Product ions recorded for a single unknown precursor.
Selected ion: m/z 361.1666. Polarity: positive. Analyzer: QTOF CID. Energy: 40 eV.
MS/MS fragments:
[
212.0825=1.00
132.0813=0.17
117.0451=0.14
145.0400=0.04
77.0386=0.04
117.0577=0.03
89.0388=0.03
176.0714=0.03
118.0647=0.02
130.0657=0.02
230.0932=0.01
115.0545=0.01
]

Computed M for [M+H]+: 361.1666 - 1.0073 = 360.1593
A 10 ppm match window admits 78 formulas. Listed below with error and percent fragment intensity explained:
C18H21FN4O3 -1.2 ppm, 99%
C21H20N4O2 +1.9 ppm, 99%
C11H18F2N10O2 +3.0 ppm, 99%
Parsimony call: C21H20N4O2 (+1.9 ppm, RDBE 14) beats C18H21FN4O3, which covers the fragments equally but needs more heteroatom kinds.
Peak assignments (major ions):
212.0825 C12H10N3O+, loss of C9H11NO
132.0813 C9H10N+, loss of C12H11N3O2
77.0386 C6H5+, loss of C15H16N4O2; phenyl
Rough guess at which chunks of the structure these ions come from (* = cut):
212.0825 *C(=O)c1nc(C2CC2)n(-c2ccccc2)n1
132.0813 *CC1CN(*)c2ccccc21
77.0386 *c1ccccc1
The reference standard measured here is [1-(5-cyclopropyl-1-phenyl-1H-1,2,4-triazole-3-carbonyl)-2,3-dihydro-1H-indol-3-yl]methanol, C21H20N4O2, O=C(c1nc(C2CC2)n(-c2ccccc2)n1)N1CC(CO)c2ccccc21.
